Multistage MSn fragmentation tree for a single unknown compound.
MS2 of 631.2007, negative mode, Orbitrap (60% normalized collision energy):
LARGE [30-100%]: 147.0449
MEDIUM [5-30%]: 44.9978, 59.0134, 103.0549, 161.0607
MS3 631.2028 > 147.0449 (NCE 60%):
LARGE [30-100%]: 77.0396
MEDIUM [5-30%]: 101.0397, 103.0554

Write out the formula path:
C31H35O14- -(C22H28O12)-> C9H7O2-
{"adduct": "[M+HCOO]-", "formula": "C30H34O12", "class": "Cinnamic acid esters", "smiles": "CC1OC(OCC2OC(OC(=O)C=Cc3ccccc3)C(O)C(O)C2O)C(OC(=O)C=Cc2ccccc2)C(O)C1O"}
